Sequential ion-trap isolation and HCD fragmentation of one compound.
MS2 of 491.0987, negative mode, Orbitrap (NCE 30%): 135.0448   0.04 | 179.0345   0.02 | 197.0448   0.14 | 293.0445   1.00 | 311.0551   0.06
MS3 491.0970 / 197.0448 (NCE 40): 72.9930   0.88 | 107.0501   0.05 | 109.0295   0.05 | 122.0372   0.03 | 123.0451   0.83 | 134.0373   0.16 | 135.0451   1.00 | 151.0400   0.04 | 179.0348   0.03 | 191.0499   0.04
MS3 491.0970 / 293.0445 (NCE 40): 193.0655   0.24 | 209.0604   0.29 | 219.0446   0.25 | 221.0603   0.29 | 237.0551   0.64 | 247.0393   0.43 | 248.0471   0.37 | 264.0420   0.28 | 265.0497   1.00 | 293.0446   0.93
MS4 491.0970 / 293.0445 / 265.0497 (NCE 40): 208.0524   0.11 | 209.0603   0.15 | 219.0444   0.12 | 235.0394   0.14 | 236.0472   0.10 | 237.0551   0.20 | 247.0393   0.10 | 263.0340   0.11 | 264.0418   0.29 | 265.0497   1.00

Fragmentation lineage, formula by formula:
C26H19O10-, minus C17H10O5 gives C9H9O5-
C26H19O10-, minus C9H10O5 gives C17H9O5-, minus CO gives C16H9O4-
{"adduct": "[M-H]-", "formula": "C26H20O10", "class": "Phenylpropanoids and polyketides / 2-arylbenzofuran flavonoids", "np_class": "Shikimates and Phenylpropanoids > Lignans", "smiles": "O=C(C=Cc1ccc(O)c2oc(-c3ccc(O)c(O)c3)cc12)OC(Cc1ccc(O)c(O)c1)C(=O)O", "name": "Salvianolic acid C", "main_family": "Lamiaceae"}
